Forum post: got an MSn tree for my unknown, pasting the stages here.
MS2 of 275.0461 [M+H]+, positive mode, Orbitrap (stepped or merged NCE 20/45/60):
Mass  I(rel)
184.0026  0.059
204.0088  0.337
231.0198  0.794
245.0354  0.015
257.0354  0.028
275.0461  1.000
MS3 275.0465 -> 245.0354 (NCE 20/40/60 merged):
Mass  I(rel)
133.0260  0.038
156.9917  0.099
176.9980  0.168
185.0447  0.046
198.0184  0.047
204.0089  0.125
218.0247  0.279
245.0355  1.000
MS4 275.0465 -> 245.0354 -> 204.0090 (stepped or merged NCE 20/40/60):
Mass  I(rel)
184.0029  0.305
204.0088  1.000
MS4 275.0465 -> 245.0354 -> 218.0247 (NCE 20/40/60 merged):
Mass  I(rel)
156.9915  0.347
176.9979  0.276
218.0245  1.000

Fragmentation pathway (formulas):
C11H10F3N2OS+ -(CH2O)-> C10H8F3N2S+ -(C2H3N)-> C8H5F3NS+
C11H10F3N2OS+ -(CH2O)-> C10H8F3N2S+ -(CHN)-> C9H7F3NS+
formula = C11H9F3N2OS
smiles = OC1CN(c2nc3cc(C(F)(F)F)ccc3s2)C1
